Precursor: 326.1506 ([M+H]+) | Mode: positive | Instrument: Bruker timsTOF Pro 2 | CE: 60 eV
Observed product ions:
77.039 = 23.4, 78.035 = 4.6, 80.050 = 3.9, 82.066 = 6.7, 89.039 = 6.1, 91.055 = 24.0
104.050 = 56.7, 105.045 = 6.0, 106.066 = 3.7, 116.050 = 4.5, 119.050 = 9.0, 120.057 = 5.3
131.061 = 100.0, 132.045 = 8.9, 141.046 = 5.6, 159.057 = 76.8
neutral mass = 325.1426
formula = C18H19N3O3
fragments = 159.057 C9H7N2O+; 131.061 C8H7N2+; 104.050 C7H6N+; 91.055 C7H7+; 77.039 C6H5+
diagnostic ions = 91.055 = benzyl/tropylium; 77.039 = phenyl
smiles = CCc1noc(CC)c1Cc1nc(-c2ccc3c(c2)CCO3)no1
